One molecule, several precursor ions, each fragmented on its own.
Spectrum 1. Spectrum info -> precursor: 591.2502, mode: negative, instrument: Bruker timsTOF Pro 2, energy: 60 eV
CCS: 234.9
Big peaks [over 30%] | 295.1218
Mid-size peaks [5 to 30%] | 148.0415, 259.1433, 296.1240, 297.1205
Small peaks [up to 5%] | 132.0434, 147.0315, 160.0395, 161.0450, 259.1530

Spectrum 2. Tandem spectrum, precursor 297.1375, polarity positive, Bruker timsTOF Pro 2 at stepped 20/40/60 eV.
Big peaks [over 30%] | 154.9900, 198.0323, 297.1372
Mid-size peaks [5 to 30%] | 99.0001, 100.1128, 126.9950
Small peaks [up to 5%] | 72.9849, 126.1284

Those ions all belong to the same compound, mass 296.1287 from 591.2502 as [2M-H]-; 296.1302 from 297.1375 as [M+H]+.
formula	C15H21ClN2O2
fragments	from the [M+H]+ precursor, 198.0323 C9H9ClNO2+; 154.9900 C7H4ClO2+; 126.9950 C6H4ClO+; 100.1128 C6H14N+; 99.0001 C5H4Cl+
smiles	C1CCCCN(CCNC(=O)c2cc(O)ccc2Cl)C1
